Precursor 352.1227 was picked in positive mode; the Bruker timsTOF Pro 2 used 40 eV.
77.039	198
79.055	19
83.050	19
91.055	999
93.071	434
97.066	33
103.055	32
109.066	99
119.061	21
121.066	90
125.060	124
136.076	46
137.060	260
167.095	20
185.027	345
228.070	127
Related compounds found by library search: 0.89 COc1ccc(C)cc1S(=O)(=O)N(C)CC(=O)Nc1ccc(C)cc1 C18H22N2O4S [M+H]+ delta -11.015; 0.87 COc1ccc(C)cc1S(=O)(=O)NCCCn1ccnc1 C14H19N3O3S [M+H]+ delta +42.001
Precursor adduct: [M+H]+
Write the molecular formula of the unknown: C17H21NO5S
Deduce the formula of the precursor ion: C17H22NO5S+
Peak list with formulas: 185.027 C8H9O3S+, 93.071 C7H9+, 91.055 C7H7+
Rings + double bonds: 8
Identify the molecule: 4-(2-methoxy-5-methylbenzenesulfonyl)-3-(5-methylfuran-2-yl)morpholine
Structural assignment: O(C)c1ccc(C)cc1S(=O)(=O)N1CCOCC1c1ccc(C)o1
